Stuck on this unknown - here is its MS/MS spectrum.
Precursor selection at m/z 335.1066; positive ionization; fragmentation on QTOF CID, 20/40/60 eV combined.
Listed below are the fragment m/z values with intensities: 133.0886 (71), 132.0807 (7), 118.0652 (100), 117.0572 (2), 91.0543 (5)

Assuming [M+H]+, what neutral mass results? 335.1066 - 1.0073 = 334.0993 Da.
Candidate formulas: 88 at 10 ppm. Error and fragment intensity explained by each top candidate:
C9H18N8O2S2 -0.3 ppm, 100%
C16H18N2O4S +1.8 ppm, 100%
C17H14N6S -2.2 ppm, 100%
C19H15ClN4 +2.4 ppm, 100%
C18H20Cl2N2 -3.1 ppm, 100%
The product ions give C16H18N2O4S and C17H14N6S the same support; formula: C16H18N2O4S (+1.8 ppm, RDBE 9).
What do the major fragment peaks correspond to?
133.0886 C9H11N+, loss of C7H8NO4S
132.0807 C9H10N+, loss of C7H9NO4S
118.0652 C8H8N+, loss of C8H11NO4S
91.0543 C7H7+, loss of C9H12N2O4S; benzyl/tropylium
It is methyl 1-methyl-4-[(2-methyl-2,3-dihydro-1H-indol-1-yl)sulfonyl]-1H-pyrrole-2-carboxylate, C16H18N2O4S; SMILES string COC(=O)c1cc(S(=O)(=O)N2c3ccccc3CC2C)cn1C.
